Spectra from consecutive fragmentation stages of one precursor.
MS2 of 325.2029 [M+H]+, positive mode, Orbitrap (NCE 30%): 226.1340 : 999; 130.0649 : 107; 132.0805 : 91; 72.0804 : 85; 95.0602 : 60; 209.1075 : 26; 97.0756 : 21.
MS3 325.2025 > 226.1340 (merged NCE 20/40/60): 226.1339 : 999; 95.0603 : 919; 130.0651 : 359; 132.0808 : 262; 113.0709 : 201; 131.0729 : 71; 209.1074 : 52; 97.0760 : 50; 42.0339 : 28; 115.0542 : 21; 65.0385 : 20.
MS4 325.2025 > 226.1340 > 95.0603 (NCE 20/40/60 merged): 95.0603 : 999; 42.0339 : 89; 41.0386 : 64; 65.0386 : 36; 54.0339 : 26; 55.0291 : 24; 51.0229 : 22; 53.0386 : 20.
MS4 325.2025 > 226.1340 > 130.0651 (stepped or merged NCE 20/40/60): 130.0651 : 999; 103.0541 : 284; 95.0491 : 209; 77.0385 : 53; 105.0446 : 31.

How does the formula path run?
C19H25N4O+ -(C5H9NO)-> C14H16N3+ -(C9H9N)-> C5H7N2+
C19H25N4O+ -(C5H9NO)-> C14H16N3+ -(C5H8N2)-> C9H8N+
1. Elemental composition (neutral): C19H24N4O
2. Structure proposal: Cc1cc(CN2Cc3ccccc3CC2C(=O)N2CCCC2)n[nH]1
